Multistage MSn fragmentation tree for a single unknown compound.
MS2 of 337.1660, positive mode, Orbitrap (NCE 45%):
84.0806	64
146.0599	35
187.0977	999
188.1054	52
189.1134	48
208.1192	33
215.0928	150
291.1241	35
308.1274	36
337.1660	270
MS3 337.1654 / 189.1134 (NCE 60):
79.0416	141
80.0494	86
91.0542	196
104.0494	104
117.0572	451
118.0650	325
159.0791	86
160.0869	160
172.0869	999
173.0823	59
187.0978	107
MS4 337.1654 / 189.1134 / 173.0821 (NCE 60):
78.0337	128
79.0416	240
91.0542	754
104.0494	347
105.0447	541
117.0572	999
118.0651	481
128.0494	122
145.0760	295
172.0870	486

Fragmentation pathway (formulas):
C19H21N4O2+, minus C9H8O2 gives C10H13N4+, minus CH4 gives C9H9N4+
Question: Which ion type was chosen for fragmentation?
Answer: [M+H]+
Question: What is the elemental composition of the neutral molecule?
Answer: C19H20N4O2
Question: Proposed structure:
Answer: CCOc1ccccc1C(=O)NCc1cc(-c2ccncc2)nn1C
